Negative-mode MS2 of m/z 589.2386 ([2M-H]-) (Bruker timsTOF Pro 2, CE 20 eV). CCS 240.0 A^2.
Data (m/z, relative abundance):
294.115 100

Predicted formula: C15H18FNO4. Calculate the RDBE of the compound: 7.
